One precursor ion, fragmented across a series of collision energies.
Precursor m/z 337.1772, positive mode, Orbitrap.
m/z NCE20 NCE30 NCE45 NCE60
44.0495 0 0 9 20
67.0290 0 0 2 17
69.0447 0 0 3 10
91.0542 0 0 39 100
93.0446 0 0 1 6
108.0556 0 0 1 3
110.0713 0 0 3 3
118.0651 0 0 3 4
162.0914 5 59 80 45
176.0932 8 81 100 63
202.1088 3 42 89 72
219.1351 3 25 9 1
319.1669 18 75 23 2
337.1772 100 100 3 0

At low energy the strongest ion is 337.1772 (C18H21N6O+), but at high energy 91.0542 (C7H7+) outgrows it.
1. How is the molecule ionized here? [M+H]+
2. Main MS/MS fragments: 319.1669 C18H19N6+; 219.1351 C10H15N6+; 202.1088 C10H12N5+; 176.0932 C8H10N5+; 162.0914 C10H12NO+; 91.0542 C7H7+; 69.0447 C3H5N2+; 67.0290 C3H3N2+
3. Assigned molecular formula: C18H20N6O
4. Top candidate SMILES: Cc1nc(NCCNC(=O)Cc2ccccc2)cc(-n2cccn2)n1
